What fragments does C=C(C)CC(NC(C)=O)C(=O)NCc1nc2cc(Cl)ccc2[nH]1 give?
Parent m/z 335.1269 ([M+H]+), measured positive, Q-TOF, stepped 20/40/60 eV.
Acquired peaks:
MZ | Relative intensity
335.1279 | 0.418
182.0487 | 0.581
165.0220 | 1.000
153.1029 | 0.125
126.0920 | 0.142
84.0811 | 0.558
CCS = 180.6
